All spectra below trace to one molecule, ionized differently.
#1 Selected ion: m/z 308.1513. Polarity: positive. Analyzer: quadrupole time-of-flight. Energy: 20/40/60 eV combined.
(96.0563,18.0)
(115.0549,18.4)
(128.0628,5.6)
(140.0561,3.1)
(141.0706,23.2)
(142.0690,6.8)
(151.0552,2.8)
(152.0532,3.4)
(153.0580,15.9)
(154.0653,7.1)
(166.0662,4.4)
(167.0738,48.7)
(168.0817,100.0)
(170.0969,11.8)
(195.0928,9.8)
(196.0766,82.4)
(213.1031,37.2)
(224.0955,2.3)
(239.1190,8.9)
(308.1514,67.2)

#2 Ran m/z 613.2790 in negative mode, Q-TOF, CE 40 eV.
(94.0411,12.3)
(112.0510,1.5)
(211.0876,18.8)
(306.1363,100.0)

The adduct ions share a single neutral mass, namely 307.1440 from 308.1513 as [M+H]+, 307.1431 from 613.2790 as [2M-H]-.
FORMULA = C17H17N5O
FRAGMENTS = from the [2M-H]- precursor, 306.1363 C17H16N5O-; 211.0876 C13H11N2O-; 94.0411 C4H4N3-
SMILES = Cc1ccc(-c2cncc(C(=O)NC(C)c3nc[nH]n3)c2)cc1
